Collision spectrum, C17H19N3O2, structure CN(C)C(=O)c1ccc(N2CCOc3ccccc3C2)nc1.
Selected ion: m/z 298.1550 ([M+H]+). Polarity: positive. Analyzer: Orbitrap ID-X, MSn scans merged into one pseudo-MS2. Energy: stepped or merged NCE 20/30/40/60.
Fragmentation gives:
72.044 96 C3H6NO+
78.034 79 C5H4N+
119.060 66 C7H7N2+
121.076 87 C7H9N2+
137.071 128 C7H9N2O+
149.071 582 C8H9N2O+
192.113 999 C10H14N3O+
298.155 253 C17H20N3O2+
